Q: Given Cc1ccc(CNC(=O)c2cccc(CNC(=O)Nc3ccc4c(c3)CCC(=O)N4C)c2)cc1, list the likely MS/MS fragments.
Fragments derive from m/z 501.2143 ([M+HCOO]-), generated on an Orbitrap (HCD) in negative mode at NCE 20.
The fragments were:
large: 279.1135 [C17H15N2O2-], 455.2093 [C27H27N4O3-]. medium: 44.9977, 175.0871 [C10H11N2O-].
